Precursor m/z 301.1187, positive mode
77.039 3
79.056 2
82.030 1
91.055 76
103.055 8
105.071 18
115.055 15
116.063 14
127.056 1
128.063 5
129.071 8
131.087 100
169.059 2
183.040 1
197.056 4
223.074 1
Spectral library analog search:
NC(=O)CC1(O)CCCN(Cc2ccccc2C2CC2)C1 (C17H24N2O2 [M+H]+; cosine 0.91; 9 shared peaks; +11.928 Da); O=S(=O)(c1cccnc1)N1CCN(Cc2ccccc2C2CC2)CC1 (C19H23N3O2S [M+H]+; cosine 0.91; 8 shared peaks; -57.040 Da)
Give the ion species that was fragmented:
[M+H]+
Formula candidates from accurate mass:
C16H16N2O4 (+1.4 ppm), C14H21FN2S2 (-5.3 ppm), C11H16F4N2O3 (+5.7 ppm), C12H22ClFO5 (-8.5 ppm); 43 CHNOPSFCl formulas within 10 ppm
Which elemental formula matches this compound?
C16H16N2O4
What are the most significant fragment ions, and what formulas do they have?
131.087 C10H11+, 129.071 C10H9+, 128.063 C10H8+, 116.063 C9H8+, 115.055 C9H7+, 105.071 C8H9+, 103.055 C8H7+, 91.055 C7H7+
Annotated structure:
COC(=O)c1cc(C(=O)NC2CCC2c2ccccc2)on1
Instrument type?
Bruker timsTOF Pro 2
CE:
20/40/60 eV combined
CCS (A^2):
194.2
